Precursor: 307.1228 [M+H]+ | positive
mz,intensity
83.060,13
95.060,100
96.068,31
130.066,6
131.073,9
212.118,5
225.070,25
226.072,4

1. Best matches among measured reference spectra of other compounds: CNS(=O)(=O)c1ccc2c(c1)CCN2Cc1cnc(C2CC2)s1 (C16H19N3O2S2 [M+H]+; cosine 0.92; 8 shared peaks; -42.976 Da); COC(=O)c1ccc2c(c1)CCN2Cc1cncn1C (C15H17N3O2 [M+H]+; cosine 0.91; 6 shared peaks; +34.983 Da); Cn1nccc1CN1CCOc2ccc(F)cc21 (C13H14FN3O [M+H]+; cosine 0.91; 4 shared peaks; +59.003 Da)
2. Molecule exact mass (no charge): 306.1150
3. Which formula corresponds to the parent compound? C14H18N4O2S
4. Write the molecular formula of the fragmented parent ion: C14H19N4O2S+
5. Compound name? N-methyl-1-[(1-methyl-1H-imidazol-5-yl)methyl]-2,3-dihydro-1H-indole-5-sulfonamide
6. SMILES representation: CNS(=O)(=O)c1ccc2c(c1)CCN2Cc1cncn1C
7. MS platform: Bruker timsTOF Pro 2
8. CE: 40 eV
9. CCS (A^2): 181.0
